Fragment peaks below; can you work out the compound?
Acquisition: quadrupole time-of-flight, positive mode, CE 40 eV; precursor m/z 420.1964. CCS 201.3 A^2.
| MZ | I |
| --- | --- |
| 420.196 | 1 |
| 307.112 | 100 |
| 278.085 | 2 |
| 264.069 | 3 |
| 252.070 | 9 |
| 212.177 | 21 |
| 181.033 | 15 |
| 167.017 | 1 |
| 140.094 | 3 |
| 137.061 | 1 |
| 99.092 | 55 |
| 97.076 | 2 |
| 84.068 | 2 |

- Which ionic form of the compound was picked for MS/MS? [M+H]+
- So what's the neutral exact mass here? 419.1879
- Formula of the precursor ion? C21H30N3O4S+
- Annotate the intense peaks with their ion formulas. 307.112 C15H19N2O3S+, 212.177 C11H22N3O+, 99.092 C5H11N2+
- Which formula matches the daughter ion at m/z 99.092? C5H11N2+
- From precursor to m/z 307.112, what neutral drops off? C6H11NO
- MolecularFormula: C21H29N3O4S
- Determine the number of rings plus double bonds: 9
- Which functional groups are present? amide, tertiary amine, thioether, benzene ring, piperidine, piperazine
- What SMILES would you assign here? O=C(CSc1ccc2c(c1)OCCO2)N1CCN(CC(=O)N2CCCCC2)CC1
- State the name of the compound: 2-(2,3-dihydro-1,4-benzodioxin-6-ylsulfanyl)-1-{4-[2-oxo-2-(piperidin-1-yl)ethyl]piperazin-1-yl}ethan-1-one
